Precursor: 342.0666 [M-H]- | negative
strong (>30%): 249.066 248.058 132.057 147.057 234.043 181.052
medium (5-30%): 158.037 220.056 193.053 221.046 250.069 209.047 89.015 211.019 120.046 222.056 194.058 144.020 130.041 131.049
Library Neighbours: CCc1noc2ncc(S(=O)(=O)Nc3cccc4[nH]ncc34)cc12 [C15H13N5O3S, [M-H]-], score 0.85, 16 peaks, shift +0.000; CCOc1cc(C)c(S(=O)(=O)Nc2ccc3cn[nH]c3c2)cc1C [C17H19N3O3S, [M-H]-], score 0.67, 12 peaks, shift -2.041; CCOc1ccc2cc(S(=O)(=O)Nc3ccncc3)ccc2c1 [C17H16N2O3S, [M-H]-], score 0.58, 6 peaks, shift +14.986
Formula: C15H13N5O3S
Groups: aniline nitrogen, sulfonamide, benzene ring, pyridine, pyrazole
Smiles: CCc1noc2ncc(S(=O)(=O)Nc3ccc4cn[nH]c4c3)cc12
Instrument: Bruker timsTOF Pro 2
Collision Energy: 40 eV
Ccs: 177.1
